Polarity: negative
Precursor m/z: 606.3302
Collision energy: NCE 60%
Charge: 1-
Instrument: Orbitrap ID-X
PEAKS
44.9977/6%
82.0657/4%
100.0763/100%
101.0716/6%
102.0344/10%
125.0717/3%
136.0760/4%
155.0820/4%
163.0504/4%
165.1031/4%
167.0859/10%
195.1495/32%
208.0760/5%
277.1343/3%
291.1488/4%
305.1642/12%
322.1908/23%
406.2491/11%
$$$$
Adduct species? [M+HCOO]-
Possible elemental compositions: C32H43N5O4 (+0.9 ppm), C28H48FNO9 (+1.2 ppm), C28H52Cl2F3NO2 (-1.3 ppm), C23H50Cl2FN7O3 (-2.9 ppm); 90 CHNOPSFCl formulas within 5 ppm
What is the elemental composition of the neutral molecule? C32H43N5O4
Major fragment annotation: 406.2491 C25H32N3O2-, 195.1495 C11H19N2O-, 167.0859 C13H11-, 102.0344 C7H4N-, 100.0763 C5H10NO-
So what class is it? Amino acids, peptides, and analogues
Structural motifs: amide; lactam; secondary amine; benzene ring; pyrrolidine
Structure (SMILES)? CNC(C)C(=O)NC1CN(C(=O)CC(C)C)CCC2CCC(C(=O)NC(c3ccccc3)c3ccccc3)N2C1=O
